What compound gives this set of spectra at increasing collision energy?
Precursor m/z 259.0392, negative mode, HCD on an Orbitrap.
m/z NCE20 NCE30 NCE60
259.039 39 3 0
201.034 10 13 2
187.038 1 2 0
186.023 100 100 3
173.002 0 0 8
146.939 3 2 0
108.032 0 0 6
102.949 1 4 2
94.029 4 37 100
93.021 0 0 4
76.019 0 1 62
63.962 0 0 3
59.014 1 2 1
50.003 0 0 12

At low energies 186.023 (C7H8NO3S-) dominates the spectrum; 94.029 (C5H4NO-) does so at high energies.
ADDUCT: [M-H]-
FRAGMENTS: 201.034 C7H9N2O3S-; 186.023 C7H8NO3S-; 94.029 C5H4NO-; 76.019 C5H2N-
FORMULA: C9H12N2O5S
SMILES: CCOc1ccc(S(=O)(=O)NCC(=O)O)cn1
